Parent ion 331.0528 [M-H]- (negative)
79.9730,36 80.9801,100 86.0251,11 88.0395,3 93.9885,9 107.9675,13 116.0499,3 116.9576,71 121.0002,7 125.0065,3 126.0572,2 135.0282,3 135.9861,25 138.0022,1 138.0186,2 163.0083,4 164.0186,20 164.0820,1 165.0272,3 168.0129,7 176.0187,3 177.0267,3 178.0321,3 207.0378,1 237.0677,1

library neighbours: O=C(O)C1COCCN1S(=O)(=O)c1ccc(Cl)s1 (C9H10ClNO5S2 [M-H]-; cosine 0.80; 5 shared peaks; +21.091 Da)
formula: C13H17ClN2O4S
smiles: CN(CC(=O)O)CC1CN(C(=O)c2ccc(Cl)s2)CCO1
instrument: Bruker timsTOF Pro 2
collision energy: 60 eV
ccs: 173.9
